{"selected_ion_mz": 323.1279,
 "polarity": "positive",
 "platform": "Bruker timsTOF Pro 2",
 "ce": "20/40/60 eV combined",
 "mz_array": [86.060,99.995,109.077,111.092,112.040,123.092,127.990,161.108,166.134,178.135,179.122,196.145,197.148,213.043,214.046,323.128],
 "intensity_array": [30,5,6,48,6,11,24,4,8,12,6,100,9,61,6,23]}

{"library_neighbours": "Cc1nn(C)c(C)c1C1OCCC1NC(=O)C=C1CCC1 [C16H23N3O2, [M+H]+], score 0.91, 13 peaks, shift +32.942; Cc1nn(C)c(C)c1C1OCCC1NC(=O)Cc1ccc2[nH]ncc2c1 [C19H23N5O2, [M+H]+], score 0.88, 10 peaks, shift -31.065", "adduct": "[M+H]+", "neutral_mass": "322.1197", "formula": "C15H19ClN4O2", "fragments": "213.043 C9H10ClN2O2+, 196.145 C10H18N3O+, 127.990 C5H3ClNO+, 111.092 C6H11N2+, 86.060 C4H8NO+", "smiles": "Cc1nn(C)c(C)c1C1OCCC1NC(=O)c1cc(Cl)c[nH]1"}
